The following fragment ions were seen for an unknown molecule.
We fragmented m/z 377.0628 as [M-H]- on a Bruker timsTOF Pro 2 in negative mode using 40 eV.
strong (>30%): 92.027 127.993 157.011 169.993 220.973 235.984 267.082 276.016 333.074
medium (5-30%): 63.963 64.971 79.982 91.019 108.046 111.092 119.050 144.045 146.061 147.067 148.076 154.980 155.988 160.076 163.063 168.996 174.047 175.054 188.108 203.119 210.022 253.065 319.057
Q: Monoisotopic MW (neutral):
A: 378.0697
Q: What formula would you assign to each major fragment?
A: 333.074 C13H15F2N2O4S-; 267.082 C12H15N2O3S-; 235.984 C7H4F2NO4S-; 220.973 C7H3F2O4S-; 92.027 C6H4O-
Q: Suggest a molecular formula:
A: C14H16F2N2O6S
Q: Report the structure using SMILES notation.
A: O=C(O)CN1CCC(NS(=O)(=O)c2ccc3c(c2)OC(F)(F)O3)CC1
